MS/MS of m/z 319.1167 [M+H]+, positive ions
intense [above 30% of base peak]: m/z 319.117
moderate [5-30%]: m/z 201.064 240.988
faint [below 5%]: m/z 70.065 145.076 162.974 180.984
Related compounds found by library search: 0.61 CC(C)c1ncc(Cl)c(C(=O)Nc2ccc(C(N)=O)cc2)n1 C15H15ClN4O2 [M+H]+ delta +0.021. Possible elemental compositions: C16H13F3N4 (+0.6 ppm), C12H18F4O5 (+1.2 ppm), C8H17F3N6O2S (+2.7 ppm); 29 CHNOPSFCl formulas within 5 ppm. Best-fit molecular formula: C16H13F3N4. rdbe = 11. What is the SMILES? FC(F)(F)c1cccc(N2CC(n3cnc4ccccc43)C2)n1. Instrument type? Orbitrap ID-X. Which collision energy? 15% (normalized).
